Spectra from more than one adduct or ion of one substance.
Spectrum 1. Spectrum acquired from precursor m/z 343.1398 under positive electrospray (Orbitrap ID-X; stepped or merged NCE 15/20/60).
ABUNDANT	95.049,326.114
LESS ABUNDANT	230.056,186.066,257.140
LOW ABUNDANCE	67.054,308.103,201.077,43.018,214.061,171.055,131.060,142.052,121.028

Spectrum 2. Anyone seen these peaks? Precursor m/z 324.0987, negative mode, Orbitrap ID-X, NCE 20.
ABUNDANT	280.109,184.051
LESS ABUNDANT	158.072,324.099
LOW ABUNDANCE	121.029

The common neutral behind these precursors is 325.1060 from 343.1398 as [M+NH4]+, 325.1060 from 324.0987 as [M-H]-.
Question: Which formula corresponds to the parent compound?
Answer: C17H15N3O4
Question: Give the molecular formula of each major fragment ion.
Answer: from the [M-H]- precursor, 280.109 C16H14N3O2-; 184.051 C10H6N3O-; 158.072 C9H8N3-; 121.029 C7H5O2-
Question: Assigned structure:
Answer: Cc1ccc(CC(=O)Nc2cccc(-n3ccc(C(=O)O)n3)c2)o1
